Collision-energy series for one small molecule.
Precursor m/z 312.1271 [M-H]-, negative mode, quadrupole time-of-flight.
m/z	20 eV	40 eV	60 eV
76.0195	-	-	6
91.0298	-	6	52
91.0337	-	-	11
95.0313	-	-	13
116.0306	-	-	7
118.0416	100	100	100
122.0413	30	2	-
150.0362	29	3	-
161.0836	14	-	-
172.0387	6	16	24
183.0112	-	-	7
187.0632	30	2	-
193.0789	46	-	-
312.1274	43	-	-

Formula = C16H16FN5O
Smiles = CC(NC(=O)NCc1ccc(F)cc1)c1nnc2ccccn12
